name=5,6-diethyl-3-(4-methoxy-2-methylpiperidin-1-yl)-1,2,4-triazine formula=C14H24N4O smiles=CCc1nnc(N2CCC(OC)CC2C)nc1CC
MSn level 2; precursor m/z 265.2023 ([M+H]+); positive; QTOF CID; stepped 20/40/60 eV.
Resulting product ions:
(122.0720,3%)[C6H8N3+]  (138.1034,4%)[C7H12N3+]  (153.1143,4%)[C7H13N4+]  (165.1142,37%)[C8H13N4+]  (179.1299,8%)[C9H15N4+]  (191.1298,6%)[C10H15N4+]  (233.1769,28%)[C13H21N4+]  (265.2034,100%)[C14H25N4O+]
